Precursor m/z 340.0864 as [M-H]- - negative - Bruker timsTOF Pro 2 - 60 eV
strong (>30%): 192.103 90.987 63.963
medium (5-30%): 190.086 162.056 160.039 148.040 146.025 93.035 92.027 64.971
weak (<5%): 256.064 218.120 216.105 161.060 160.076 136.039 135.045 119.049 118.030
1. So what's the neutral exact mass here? 341.0933
2. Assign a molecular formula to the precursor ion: C15H18NO6S-
3. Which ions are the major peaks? 192.103 C11H14NO2-, 148.040 C8H6NO2-, 93.035 C6H5O-, 90.987 C2H3O2S-, 63.963 O2S-
4. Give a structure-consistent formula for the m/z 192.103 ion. C11H14NO2-
5. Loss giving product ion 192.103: C4H4O4S
6. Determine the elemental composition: C15H19NO6S
7. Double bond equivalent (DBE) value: 7
8. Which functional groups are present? carboxylic acid, amide, sulfone, benzene ring
9. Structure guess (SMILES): C1C(C)CS(=O)(=O)CCN1C(=O)c1cccc(OCC(=O)O)c1
